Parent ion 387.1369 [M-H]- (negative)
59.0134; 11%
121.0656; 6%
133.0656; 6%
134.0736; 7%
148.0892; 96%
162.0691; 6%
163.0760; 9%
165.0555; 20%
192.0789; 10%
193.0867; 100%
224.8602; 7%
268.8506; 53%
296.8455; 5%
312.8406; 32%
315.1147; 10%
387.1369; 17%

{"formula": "C22H25ClO4", "smiles": "Cc1c(CCC(=O)O)ccc(OCc2cc(Cl)cc3c2OC(C)(C)C3)c1C", "instrument": "Orbitrap ID-X", "collision_energy": "NCE 30%"}
